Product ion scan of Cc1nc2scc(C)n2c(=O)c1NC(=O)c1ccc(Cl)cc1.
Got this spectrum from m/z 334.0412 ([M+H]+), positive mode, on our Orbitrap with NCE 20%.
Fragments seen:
138.9945   356
153.0480   78
290.0516   28
316.0307   1000
334.0413   304
